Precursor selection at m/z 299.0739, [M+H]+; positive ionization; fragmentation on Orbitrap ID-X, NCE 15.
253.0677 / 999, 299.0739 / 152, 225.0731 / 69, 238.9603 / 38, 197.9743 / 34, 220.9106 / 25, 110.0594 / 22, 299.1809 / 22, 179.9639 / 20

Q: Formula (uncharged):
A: C17H14O3S
Q: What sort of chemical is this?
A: Dibenzothiepins
Q: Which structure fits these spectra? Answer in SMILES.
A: C1C(=O)c2ccccc2Sc2ccc(C(C)C(=O)O)cc21
Q: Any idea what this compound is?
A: zaltoprofen
